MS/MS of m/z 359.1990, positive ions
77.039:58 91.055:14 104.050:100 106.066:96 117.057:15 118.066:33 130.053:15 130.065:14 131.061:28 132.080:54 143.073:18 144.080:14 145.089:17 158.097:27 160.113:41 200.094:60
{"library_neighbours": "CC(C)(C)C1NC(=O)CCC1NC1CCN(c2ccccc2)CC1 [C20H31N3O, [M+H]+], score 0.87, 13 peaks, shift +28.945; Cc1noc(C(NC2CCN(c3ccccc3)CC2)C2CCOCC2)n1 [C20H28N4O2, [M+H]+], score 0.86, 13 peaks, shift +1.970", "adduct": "[M+H]+", "neutral_mass": "358.1906", "candidate_formulas": "C10H25ClF2N10 (-0.8 ppm), C21H22N6 (+3.2 ppm), C11H28FN6O4P (+6.6 ppm), C10H24F2N8O4 (+8.0 ppm), C14H27N6O3P (+9.8 ppm); 53 CHNOPSFCl formulas within 10 ppm", "formula": "C21H22N6", "fragments": "200.094 C10H10N5+; 132.080 C9H10N+; 106.066 C7H8N+; 104.050 C7H6N+; 77.039 C6H5+", "rdbe": "14", "smiles": "Cc1nnc2c3ccccc3c(NC3CCN(c4ccccc4)CC3)nn12", "instrument": "Bruker timsTOF Pro 2", "collision_energy": "60 eV", "ccs": "192.6"}
